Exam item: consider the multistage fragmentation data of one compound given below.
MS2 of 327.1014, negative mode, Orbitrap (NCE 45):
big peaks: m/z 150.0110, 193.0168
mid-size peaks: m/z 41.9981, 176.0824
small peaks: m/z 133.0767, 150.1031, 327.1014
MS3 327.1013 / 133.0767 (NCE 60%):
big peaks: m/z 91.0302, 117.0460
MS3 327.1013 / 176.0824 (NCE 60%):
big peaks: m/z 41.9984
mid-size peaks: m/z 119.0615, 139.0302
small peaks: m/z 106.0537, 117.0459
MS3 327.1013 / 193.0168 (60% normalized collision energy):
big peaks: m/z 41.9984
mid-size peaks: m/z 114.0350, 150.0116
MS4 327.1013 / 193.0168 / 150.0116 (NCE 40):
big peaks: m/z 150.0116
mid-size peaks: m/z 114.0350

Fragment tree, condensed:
C17H16ClN4O-, minus C9H7ClN2O gives C8H9N2-
C17H16ClN4O-, minus C8H6ClN gives C9H10N3O-
C17H16ClN4O-, minus C8H10N2 gives C9H6ClN2O-, minus CHNO gives C8H5ClN-
Adduct: [M-H]-
Formula: C17H17ClN4O
Smiles: O=C(c1cc2cc(Cl)ccc2[nH]1)N1CCCCC1c1ncc[nH]1
